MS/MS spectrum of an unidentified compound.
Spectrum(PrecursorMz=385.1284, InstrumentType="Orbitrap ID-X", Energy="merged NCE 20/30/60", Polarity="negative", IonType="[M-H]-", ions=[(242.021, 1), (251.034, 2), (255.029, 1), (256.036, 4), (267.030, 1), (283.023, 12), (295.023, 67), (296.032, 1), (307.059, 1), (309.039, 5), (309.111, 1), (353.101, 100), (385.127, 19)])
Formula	C21H22O7
Name	1,3,6,8-Tetrahydroxy-2-[(1S)-1-methoxyhexyl]anthracene-9,10-dione
Smiles	c1c(O)c(C(CCCCC)OC)c(O)c2c1C(=O)c1cc(O)cc(O)c1C2=O
Main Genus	Aspergillus
